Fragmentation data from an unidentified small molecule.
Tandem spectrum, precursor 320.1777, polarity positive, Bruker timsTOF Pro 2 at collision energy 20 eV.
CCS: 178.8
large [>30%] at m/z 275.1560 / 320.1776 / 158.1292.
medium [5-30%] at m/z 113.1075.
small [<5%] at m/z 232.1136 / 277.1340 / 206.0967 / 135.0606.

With [M+H]+ as the ion type, we get M = 320.1777 - 1.0073 = 319.1704.
Considering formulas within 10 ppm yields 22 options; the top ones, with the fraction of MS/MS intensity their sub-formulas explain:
C19H26ClNO +0.4 ppm, 60%
C18H26NO2P +1.0 ppm, 60%
C9H24ClF2N7O +1.7 ppm, 61%
C8H24F2N7O2P +2.2 ppm, 97%
C17H22FN3O2 +2.6 ppm, 97%
Candidate C17H22FN3O2 preferred (+2.6 ppm, RDBE 8); candidates such as C8H24F2N7O2P achieve the same coverage only with more heteroatom kinds.
Can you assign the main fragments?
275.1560 C16H20FN2O+, loss of formamide (or NH3 + CO) (CH3NO)
158.1292 C7H16N3O+, loss of C10H7FO
113.1075 C6H13N2+, loss of C11H10FNO2
Q: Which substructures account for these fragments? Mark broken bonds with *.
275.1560 *C(C)N1CCN(C(=O)CC=Cc2cccc(F)c2)CC1
158.1292 *N1CCN(C(C)C(N)=O)CC1
113.1075 *C(C)N1CCN(*)CC1
Annotation: CC(C(N)=O)N1CCN(C(=O)CC=Cc2cccc(F)c2)CC1, C17H22FN3O2
